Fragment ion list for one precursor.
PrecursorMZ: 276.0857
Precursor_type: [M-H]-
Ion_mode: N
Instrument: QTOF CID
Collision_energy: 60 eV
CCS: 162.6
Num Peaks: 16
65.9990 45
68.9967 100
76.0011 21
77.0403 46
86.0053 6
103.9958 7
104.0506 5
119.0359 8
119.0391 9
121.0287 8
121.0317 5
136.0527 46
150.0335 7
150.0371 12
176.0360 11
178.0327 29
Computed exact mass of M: 277.0926
Main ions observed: 136.0527 C8H8O2-, 76.0011 C2F2N-, 68.9967 CF3-
What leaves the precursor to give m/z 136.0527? C4H5F3NO
Molecular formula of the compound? C12H14F3NO3
SMILES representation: c1(OC)cc(C(=O)NCC(F)(F)F)cc(OC)c1C
